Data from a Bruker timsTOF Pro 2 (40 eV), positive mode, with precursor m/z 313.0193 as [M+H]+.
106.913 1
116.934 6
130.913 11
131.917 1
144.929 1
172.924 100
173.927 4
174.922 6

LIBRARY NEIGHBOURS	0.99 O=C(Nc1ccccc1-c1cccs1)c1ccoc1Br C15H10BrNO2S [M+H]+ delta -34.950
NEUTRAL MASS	312.0110
FORMULA	C12H13BrN2O3
PRECURSOR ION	C12H14BrN2O3+
FRAGMENTS	172.924 C5H2BrO2+; 116.934 C3H2Br+
GROUPS	amide, lactam, piperidine, furan, aryl bromide
SMILES	O=C1NCC2C1CCCN2C(=O)c1ccoc1Br
